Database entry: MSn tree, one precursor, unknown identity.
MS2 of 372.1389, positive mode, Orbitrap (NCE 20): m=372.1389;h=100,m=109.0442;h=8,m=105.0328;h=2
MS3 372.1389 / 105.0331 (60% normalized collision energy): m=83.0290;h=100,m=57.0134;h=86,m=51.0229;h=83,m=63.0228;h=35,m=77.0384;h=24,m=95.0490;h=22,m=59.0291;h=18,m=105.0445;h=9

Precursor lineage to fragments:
C24H19FNO2+, minus C17H14FNO gives C7H5O+
Q: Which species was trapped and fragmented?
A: [M+H]+
Q: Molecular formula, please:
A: C24H18FNO2
Q: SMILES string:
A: Cc1ccc2c(c1)c(=O)c(C(=O)c1ccccc1)cn2Cc1ccccc1F
